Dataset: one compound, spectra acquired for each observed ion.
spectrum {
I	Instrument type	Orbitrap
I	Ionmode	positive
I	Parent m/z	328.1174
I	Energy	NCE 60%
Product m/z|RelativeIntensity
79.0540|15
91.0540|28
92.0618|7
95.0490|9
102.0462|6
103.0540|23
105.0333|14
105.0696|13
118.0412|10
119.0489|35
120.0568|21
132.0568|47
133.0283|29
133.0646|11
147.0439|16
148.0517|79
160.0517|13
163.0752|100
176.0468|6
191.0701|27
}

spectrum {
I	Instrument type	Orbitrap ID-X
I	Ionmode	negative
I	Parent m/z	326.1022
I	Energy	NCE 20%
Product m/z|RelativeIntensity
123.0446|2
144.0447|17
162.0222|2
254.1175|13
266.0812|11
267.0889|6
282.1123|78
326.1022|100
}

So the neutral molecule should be 327.1101 from 328.1174 as [M+H]+; 327.1095 from 326.1022 as [M-H]-.
{"formula": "C18H17NO5", "fragments": "from the [M+H]+ precursor, 163.0752 C10H11O2+; 148.0517 C9H8O2+; 133.0283 C8H5O2+; 132.0568 C9H8O+; 119.0489 C8H7O+", "class": "Cinnamic acid amides", "smiles": "COc1ccc(C=CC(=O)Nc2ccccc2C(=O)O)cc1OC", "name": "tranilast"}
